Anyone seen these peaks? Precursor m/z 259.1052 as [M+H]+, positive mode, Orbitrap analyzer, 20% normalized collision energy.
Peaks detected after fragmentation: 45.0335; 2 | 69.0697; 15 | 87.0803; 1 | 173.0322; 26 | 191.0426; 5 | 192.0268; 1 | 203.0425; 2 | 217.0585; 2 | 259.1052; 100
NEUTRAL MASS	258.0980
FORMULA	C12H13F3N2O
PRECURSOR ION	C12H14F3N2O+
SMILES	c1c(C(F)(F)F)ccnc1C1=NC(C(C)C)CO1
